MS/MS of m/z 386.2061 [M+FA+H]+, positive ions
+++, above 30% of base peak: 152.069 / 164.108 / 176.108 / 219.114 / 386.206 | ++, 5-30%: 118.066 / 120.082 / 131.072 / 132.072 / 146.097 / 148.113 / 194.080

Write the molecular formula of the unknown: C20H25N3O2
What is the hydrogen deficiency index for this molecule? 10
Which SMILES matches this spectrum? COc1ccc2c(c1)CCCC2CNC(=O)N(C)Cc1ccncc1
MS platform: Bruker timsTOF Pro 2
CE: stepped 20/40/60 eV
Collision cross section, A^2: 183.6
